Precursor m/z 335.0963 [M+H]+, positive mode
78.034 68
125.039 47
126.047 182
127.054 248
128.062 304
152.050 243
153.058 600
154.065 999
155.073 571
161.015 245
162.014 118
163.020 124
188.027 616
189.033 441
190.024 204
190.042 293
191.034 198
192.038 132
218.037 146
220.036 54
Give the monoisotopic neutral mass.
334.0884
Formula:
C17H16ClFN2O2
Major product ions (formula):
190.042 C11H9ClN+; 188.027 C11H7ClN+; 154.065 C11H8N+; 78.034 C5H4N+
Identify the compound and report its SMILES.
O=C(c1cncc(-c2ccc(Cl)cc2)c1)N1CC(F)CC1CO
Instrument:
Bruker timsTOF Pro 2
Which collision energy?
60 eV
Collision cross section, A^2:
183.1
